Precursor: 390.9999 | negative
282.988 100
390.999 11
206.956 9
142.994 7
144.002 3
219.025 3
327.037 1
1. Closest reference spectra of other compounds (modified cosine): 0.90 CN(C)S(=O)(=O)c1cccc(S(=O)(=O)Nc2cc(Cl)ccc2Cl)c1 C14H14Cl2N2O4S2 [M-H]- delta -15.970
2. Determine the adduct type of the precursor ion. [M-H]-
3. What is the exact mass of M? 392.0068
4. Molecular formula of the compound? C14H14ClFN2O4S2
5. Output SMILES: CN(C)S(=O)(=O)c1cccc(S(=O)(=O)Nc2ccc(F)cc2Cl)c1
6. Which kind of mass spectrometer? Bruker timsTOF Pro 2
7. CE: 40 eV
8. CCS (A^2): 175.0
